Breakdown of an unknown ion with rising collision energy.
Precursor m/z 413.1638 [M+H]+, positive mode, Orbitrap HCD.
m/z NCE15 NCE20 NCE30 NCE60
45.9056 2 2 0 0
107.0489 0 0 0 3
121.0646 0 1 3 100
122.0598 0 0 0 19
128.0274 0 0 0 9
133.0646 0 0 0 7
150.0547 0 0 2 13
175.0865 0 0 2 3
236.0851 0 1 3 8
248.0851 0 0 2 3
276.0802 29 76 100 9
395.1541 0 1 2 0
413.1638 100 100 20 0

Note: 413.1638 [C21H25N4O3S+] is the top peak at low CE, replaced by 121.0646 [C8H9O+] once the energy is high.
- what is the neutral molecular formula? C21H24N4O3S
- 2D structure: O(C)c1ccc(Cc2nnc(SCC(=O)Nc3ccc(OCC)cc3)n2C)cc1
